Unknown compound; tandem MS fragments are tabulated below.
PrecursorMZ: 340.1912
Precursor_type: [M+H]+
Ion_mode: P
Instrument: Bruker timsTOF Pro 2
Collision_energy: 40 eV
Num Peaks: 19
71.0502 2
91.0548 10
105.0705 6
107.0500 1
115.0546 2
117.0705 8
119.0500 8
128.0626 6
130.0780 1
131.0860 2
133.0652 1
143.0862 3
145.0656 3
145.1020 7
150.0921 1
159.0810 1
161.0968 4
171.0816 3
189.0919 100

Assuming [M+H]+, subtracting the adduct gives 340.1912 - 1.0073 = 339.1839 Da for the neutral.
Exam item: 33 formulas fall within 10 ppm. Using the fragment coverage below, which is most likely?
C21H25NO3 +1.4 ppm, 99%
C18H26FNO4 -2.0 ppm, 97%
C16H26ClN5O +3.9 ppm, 97%
C15H26N5O2P +4.5 ppm, 99%
C14H22FN7O2 +6.0 ppm, 99%
Coverage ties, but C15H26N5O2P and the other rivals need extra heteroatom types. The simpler C21H25NO3 is right (+1.4 ppm; RDBE 10).
Top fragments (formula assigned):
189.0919 C12H13O2+, loss of C9H13NO
161.0968 C11H13O+, loss of C10H13NO2
145.1020 C11H13+, loss of C10H13NO3
143.0862 C11H11+, loss of C10H15NO3
128.0626 C10H8+, loss of C11H18NO3
119.0500 C8H7O+, loss of C13H19NO2
117.0705 C9H9+, loss of C12H17NO3
105.0705 C8H9+, loss of C13H17NO3
91.0548 C7H7+, loss of C14H19NO3; benzyl/tropylium
Likely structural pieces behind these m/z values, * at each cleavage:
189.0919 *C(=O)c1cccc(C2CCCOC2)c1
161.0968 *c1cccc(C2CCCOC2)c1
117.0705 *c1ccc(C(C)C)cc1*
These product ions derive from CC(C)c1ccc(O)c(NC(=O)c2cccc(C3CCCOC3)c2)c1, molecular formula C21H25NO3.
The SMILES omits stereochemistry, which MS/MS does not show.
